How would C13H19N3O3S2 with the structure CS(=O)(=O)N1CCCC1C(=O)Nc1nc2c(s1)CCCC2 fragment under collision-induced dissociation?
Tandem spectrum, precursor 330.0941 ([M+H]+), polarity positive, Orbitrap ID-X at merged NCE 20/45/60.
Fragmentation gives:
• 70.065 -> 0.91
• 148.042 -> 1.00
• 155.064 -> 0.32
• 330.094 -> 0.89
